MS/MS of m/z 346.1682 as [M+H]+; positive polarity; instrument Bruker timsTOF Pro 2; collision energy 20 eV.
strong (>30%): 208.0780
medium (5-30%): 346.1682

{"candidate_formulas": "C17H20FN5O2 (+2.4 ppm), C17H28FNOS2 (+3.7 ppm), C14H21F6N3 (-8.8 ppm); 49 CHNOPSFCl formulas within 10 ppm", "formula": "C17H20FN5O2", "precursor_ion": "C17H21FN5O2+", "fragments": "208.0780 C11H11FNO2+", "smiles": "O=C(NCc1nc(C2CC2)n[nH]1)c1ccc(N2CCOCC2)c(F)c1"}
